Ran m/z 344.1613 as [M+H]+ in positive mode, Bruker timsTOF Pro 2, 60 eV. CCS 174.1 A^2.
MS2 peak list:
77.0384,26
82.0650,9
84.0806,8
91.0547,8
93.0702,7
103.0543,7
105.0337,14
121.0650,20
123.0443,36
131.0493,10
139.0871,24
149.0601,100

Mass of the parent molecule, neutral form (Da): 343.1532. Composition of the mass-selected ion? C18H22N3O4+. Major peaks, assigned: 149.0601 C9H9O2+; 123.0443 C7H7O2+; 77.0384 C6H5+. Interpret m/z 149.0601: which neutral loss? C9H13N3O2. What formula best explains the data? C18H21N3O4. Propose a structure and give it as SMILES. Cc1noc(C2CCCN(C(=O)Cc3ccc4c(c3)OCCO4)C2)n1.
